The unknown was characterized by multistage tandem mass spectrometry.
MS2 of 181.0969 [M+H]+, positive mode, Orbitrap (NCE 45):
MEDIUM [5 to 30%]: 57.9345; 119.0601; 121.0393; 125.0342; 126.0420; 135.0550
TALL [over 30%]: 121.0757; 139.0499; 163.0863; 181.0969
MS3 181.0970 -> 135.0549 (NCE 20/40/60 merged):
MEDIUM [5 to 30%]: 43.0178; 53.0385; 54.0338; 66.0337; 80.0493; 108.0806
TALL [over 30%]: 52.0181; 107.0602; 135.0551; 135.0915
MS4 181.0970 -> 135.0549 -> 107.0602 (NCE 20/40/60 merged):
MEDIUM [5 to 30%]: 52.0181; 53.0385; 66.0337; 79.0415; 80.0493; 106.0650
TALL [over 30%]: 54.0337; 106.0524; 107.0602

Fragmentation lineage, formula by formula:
C9H13N2O2+ -(C2H6O)-> C7H7N2O+ -(CO)-> C6H7N2+
{"formula": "C9H12N2O2", "smiles": "CC1CCCc2ncc(C(=O)O)n21"}
